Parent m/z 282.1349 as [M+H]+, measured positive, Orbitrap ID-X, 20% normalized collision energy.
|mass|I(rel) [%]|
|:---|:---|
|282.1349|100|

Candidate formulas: C15H15N5O (-0.1 ppm), C7H16F5N5O (+0.4 ppm), C7H17ClFN9 (-1.2 ppm), C14H19NO5 (+4.6 ppm); 9 CHNOPSFCl formulas within 5 ppm
Based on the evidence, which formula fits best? C15H15N5O
